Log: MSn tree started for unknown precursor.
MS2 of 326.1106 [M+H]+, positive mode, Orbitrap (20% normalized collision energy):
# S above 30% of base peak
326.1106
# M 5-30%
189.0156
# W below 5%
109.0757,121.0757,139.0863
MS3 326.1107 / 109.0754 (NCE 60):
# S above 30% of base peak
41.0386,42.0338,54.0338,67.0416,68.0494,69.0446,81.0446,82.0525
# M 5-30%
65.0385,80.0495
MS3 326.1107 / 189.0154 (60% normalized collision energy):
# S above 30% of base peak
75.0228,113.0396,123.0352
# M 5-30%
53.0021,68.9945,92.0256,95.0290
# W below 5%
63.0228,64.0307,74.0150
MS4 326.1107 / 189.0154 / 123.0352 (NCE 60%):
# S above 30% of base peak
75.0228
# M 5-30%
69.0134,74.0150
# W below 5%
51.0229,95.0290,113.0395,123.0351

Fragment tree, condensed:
C15H15F3N3O2+, minus C9H6F3NO2 gives C6H9N2+
C15H15F3N3O2+, minus C7H11N3 gives C8H4F3O2+
Best-fit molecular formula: C15H14F3N3O2. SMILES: O=C(c1cccc(OC(F)(F)F)c1)N1CC(Cn2ccnc2)C1.
